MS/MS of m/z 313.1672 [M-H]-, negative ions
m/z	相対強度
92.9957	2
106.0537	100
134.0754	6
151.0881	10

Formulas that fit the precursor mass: C17H22N4O2 (+0.6 ppm), C9H26N6O4S (+2.7 ppm), C17H27FO2S (+9.2 ppm); 29 CHNOPSFCl formulas within 10 ppm
MolecularFormula: C17H22N4O2
Peak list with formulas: 151.0881 C8H11N2O-; 106.0537 C6H6N2-
2D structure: C1CCOC(c2cn[nH]c2)C1C(=O)NCc1cnc(C)cc1C
Which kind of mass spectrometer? Bruker timsTOF Pro 2
Energy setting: 60 eV
Collision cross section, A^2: 178.4
